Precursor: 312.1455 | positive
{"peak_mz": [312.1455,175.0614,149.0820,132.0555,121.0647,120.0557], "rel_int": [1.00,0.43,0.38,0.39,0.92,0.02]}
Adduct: [M+H]+
Candidate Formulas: C16H17N5O2 (0.0 ppm), C16H25NOS2 (+1.5 ppm), C13H26FNO2S2 (-2.2 ppm), C15H21NO6 (+4.3 ppm); 14 CHNOPSFCl formulas within 5 ppm
Formula: C16H17N5O2
Precursor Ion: C16H18N5O2+
Fragments: 175.0614 C8H7N4O+, 149.0820 C7H9N4+, 132.0555 C7H6N3+, 121.0647 C8H9O+
Smiles: COc1ccc(CNC(=O)NCc2nnc3ccccn23)cc1
Instrument: Orbitrap ID-X
Collision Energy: NCE 20
